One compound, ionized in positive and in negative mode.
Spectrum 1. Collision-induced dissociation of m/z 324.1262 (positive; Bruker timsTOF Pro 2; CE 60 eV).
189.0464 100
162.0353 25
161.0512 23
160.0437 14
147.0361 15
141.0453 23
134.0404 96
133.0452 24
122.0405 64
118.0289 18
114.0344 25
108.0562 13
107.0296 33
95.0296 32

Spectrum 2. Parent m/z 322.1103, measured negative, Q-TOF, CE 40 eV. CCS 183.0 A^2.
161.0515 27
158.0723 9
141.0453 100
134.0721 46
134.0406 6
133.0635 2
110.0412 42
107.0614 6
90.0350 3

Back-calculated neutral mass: 323.1189 from 324.1262 as [M+H]+; 323.1176 from 322.1103 as [M-H]-.
{"formula": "C17H14FN5O", "fragments": "from the [M+H]+ precursor, 189.0464 C10H6FN2O+; 161.0512 C9H6FN2+; 160.0437 C9H5FN2+; 108.0562 C5H6N3+; 95.0296 C6H4F+", "smiles": "O=C(Nc1cnc(C2CC2)nc1)c1cnn(-c2ccccc2F)c1"}
